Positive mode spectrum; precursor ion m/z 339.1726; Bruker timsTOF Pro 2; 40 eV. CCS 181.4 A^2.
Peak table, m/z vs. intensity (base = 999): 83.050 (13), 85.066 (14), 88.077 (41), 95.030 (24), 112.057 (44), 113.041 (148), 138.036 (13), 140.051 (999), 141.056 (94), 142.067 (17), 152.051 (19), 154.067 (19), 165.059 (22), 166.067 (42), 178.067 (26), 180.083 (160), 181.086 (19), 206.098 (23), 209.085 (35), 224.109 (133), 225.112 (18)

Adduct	[M+H]+
Candidate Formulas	C12H27ClN6OS (-0.7 ppm), C17H23FN2O4 (+3.4 ppm), C14H24F6O2 (-8.1 ppm); 45 CHNOPSFCl formulas within 10 ppm
Formula	C17H23FN2O4
Precursor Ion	C17H24FN2O4+
Smiles	O=C(CNc1cc(F)ccc1OCC1CCCO1)N1CCOCC1
